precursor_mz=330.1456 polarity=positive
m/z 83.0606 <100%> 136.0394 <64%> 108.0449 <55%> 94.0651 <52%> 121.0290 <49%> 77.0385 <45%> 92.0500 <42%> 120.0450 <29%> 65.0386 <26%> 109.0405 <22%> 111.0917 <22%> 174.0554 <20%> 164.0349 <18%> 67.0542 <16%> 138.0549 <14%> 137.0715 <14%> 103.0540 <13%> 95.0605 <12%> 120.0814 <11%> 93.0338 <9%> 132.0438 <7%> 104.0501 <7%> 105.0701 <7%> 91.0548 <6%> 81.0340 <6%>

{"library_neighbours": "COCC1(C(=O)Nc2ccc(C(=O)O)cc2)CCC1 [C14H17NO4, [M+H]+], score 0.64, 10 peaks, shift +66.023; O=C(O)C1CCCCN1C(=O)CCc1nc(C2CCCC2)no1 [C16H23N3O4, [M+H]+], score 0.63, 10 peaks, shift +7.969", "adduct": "[M+H]+", "formula": "C17H19N3O4", "diagnostic_ions": "77.0385 = phenyl", "groups": "carboxylic acid, amide, benzene ring", "smiles": "N(C(=O)CCc1nc(C2CCCC2)no1)c1ccc(C(=O)O)cc1", "name": "4-[3-(3-cyclopentyl-1,2,4-oxadiazol-5-yl)propanamido]benzoic acid", "instrument": "Bruker timsTOF Pro 2", "collision_energy": "60 eV", "ccs": "185.8"}
